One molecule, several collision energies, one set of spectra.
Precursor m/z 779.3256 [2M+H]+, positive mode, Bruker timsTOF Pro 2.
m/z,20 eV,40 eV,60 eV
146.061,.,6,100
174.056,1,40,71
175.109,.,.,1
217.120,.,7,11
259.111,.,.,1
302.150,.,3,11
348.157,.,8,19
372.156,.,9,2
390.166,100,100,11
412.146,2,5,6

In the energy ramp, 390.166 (C19H24N3O6+) starts as the base peak and 146.061 (C9H8NO+) ends as it.
{"fragments": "390.166 C19H24N3O6+; 348.157 C17H22N3O5+; 302.150 C16H20N3O3+; 174.056 C10H8NO2+; 146.061 C9H8NO+", "formula": "C19H23N3O6", "smiles": "CC(=O)N(CC(=O)O)CC1CN(C(=O)CN2Cc3ccccc3C2=O)CCO1"}
